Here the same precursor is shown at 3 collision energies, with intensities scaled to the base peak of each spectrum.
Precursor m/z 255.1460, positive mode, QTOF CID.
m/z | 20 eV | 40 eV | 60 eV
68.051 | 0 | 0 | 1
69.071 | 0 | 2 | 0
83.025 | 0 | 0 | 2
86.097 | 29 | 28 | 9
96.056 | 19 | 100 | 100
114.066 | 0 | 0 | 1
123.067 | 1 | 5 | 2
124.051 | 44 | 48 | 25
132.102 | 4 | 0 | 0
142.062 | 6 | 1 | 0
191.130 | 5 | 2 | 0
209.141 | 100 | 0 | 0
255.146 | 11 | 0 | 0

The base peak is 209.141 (C10H17N4O+) when the collision energy is low and 96.056 (C4H6N3+) when it is high.
1. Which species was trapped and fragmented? [M+H]+
2. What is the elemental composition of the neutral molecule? C11H18N4O3
3. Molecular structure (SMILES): OC(=O)C(CCCC)NC(=O)Cc1nc(C)n[nH]1
